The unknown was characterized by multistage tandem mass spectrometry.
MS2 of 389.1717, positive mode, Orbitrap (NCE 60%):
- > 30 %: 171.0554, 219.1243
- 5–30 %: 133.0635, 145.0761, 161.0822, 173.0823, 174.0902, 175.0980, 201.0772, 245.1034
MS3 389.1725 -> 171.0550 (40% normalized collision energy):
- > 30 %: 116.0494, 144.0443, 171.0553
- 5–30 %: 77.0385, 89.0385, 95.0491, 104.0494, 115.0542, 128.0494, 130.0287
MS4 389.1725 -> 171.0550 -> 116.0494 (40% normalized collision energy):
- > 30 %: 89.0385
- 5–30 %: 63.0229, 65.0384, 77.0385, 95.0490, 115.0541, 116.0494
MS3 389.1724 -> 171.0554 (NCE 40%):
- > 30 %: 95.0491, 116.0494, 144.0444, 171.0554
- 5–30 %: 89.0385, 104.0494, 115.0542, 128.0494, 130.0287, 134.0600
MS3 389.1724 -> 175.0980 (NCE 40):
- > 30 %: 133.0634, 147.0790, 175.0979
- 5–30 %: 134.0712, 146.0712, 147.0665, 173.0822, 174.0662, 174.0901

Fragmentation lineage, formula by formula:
C21H21N6O2+ -(C11H14N4O)-> C10H7N2O+ -(C2HNO)-> C8H6N+
C21H21N6O2+ -(C12H10N2O2)-> C9H11N4+
ADDUCT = [M+H]+
FORMULA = C21H20N6O2
SMILES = O=C(Nc1ccc2nc(N3CCOCC3)[nH]c2c1)c1cn[nH]c1-c1ccccc1
